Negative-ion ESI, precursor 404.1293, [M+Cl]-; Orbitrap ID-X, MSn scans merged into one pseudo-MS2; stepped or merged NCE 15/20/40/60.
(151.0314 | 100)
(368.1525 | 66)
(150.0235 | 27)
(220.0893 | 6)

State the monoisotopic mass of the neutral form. 369.1601. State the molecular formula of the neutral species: C19H20FN5O2. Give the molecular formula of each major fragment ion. 368.1525 C19H19FN5O2-, 220.0893 C11H11FN3O-, 151.0314 C7H4FN2O-. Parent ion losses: ClH (hydrogen chloride) to 368.1525. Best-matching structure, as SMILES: O=C(c1n[nH]c2c1CCCC2)N1CCC(Nc2nc3c(F)cccc3o2)C1.
